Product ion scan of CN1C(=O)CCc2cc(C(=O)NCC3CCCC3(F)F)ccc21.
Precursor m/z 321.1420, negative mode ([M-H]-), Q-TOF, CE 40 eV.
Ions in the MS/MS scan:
<peaks>
mz=65.0399 int=9
mz=158.0600 int=7
mz=160.0767 int=100
mz=185.0697 int=5
mz=203.0845 int=5
mz=203.0879 int=5
mz=281.1270 int=6
mz=301.1354 int=5
</peaks>
